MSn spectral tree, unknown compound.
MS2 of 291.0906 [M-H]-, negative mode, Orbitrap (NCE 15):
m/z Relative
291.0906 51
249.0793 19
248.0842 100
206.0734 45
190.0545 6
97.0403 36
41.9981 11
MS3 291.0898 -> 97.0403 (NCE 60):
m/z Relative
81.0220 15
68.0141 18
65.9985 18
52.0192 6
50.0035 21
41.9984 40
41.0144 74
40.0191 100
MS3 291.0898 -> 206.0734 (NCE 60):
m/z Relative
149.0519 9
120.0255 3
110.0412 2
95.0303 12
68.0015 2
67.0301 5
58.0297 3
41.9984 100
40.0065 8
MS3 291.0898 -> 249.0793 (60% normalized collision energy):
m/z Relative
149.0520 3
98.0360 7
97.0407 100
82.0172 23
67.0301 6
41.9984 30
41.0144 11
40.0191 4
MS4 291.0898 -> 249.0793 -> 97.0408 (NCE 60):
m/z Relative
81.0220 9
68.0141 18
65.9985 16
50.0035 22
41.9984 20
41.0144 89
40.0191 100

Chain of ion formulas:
C13H12FN4O3- -(C9H7FN2O2)-> C4H5N2O-
C13H12FN4O3- -(C3H3NO2)-> C10H9FN3O-
C13H12FN4O3- -(C2H2O)-> C11H10FN4O2- -(C7H5FN2O)-> C4H5N2O-
FORMULA: C13H13FN4O3
SMILES: Cc1cc(NC(=O)CNc2ccc(F)c(C(N)=O)c2)no1
NAME: 2-fluoro-5-({[(5-methyl-1,2-oxazol-3-yl)carbamoyl]methyl}amino)benzamide
